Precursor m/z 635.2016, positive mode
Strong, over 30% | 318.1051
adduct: [2M+H]+
formula: C16H13F2N3O2
instrument: Bruker timsTOF Pro 2
collision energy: 20 eV
ccs: 239.9
